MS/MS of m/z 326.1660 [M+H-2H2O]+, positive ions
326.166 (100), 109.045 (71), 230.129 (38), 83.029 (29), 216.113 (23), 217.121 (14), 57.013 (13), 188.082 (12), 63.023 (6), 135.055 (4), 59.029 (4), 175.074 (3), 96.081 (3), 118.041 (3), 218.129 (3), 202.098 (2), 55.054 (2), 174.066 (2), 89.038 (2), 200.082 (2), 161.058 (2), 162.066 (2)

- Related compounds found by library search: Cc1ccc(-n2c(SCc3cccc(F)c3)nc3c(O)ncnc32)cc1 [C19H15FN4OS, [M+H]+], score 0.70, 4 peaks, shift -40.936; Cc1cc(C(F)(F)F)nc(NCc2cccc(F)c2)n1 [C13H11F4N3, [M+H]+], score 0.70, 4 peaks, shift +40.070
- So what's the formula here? C22H23N3O2
- Report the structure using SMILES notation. c1cc(NC(=O)c2ccc(C#N)cc2)cc2c1N(CCC(C)C)C(=O)CC2
- Instrument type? Orbitrap ID-X, MSn scans merged into one pseudo-MS2
- Which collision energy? NCE 20/40/60 merged
